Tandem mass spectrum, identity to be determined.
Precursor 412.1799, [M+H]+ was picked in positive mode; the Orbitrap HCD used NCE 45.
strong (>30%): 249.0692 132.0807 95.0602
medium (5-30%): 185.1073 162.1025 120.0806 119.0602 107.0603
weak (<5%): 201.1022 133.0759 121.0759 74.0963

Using [M+H]+, the arithmetic 412.1799 - 1.0073 gives 411.1726 Da for M.
Elemental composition C21H25N5O2S (-0.7 ppm, RDBE 12), picked from 56 formulas within 5 ppm.
Product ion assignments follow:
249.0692 C12H13N2O2S+, loss of C9H13N3
185.1073 C12H13N2+, loss of C9H13N3O2S
162.1025 C9H12N3+, loss of C12H14N2O2S
132.0807 C9H10N+, loss of C12H16N4O2S
120.0806 C8H10N+, loss of C13H16N4O2S
119.0602 C7H7N2+, loss of C14H19N3O2S
95.0602 C5H7N2+, loss of C16H19N3O2S
Verdict: 1-{[3,5-DIMETHYL-1-(4-METHYLPHENYL)-1H-PYRAZOL-4-YL]SULFONYL}-4-(PYRIDIN-2-YL)PIPERAZINE, formula C21H25N5O2S, SMILES c1cc(-n2nc(C)c(S(=O)(=O)N3CCN(c4ccccn4)CC3)c2C)ccc1C.
